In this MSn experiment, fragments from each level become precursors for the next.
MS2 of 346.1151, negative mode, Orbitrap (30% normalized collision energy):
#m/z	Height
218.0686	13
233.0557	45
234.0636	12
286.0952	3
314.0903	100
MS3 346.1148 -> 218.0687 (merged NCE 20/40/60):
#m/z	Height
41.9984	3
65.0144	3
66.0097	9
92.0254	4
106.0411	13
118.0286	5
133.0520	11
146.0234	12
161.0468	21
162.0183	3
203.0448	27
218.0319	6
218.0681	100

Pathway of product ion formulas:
C15H16N5O5- -(C6H8O3)-> C9H8N5O2-
What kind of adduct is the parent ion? [M-H]-
Molecular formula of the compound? C15H17N5O5
Molecular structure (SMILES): COC(=O)Cn1c(NCc2ccco2)nc2c1c(=O)n(C)c(=O)n2C
